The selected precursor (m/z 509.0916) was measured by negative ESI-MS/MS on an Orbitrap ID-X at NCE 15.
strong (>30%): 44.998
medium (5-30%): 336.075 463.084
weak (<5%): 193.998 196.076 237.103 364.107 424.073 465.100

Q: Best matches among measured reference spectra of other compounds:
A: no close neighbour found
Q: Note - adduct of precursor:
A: [M+HCOO]-
Q: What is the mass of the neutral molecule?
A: 464.0930
Q: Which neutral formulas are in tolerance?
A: C22H22Cl2F4O2 (+0.2 ppm), C21H16F4N4O2S (+0.8 ppm), C14H24F3N4O4PS2 (+1.1 ppm); 204 CHNOPSFCl formulas within 5 ppm
Q: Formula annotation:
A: C21H16F4N4O2S
Q: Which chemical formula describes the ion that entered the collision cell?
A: C22H17F4N4O4S-
Q: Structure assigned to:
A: Enzalutamide
Q: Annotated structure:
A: CNC(=O)c1ccc(N2C(=S)N(c3ccc(C#N)c(C(F)(F)F)c3)C(=O)C2(C)C)cc1F
